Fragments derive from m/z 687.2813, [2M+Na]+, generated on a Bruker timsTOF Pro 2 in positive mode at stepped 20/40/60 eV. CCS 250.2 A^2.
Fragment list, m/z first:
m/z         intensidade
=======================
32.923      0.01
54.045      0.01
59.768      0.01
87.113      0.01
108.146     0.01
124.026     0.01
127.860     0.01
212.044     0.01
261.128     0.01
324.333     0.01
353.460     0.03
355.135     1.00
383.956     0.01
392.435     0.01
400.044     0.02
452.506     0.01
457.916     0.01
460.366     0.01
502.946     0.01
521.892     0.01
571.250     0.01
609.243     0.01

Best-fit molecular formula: C17H18F2N4O. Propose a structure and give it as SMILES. O=C(c1cc(F)cc(F)c1)N1CCC(c2nncn2C2CC2)CC1.
